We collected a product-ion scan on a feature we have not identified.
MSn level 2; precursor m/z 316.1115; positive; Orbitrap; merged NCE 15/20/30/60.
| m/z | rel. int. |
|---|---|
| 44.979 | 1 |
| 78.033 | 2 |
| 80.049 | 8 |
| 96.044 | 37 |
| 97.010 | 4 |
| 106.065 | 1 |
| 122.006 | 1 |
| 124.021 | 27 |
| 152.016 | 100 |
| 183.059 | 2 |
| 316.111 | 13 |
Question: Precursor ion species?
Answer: [M+H]+
Question: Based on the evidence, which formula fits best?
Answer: C16H17N3O2S
Question: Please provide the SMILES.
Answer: CNC(=O)Cc1ccc(NC(=O)c2cccnc2SC)cc1
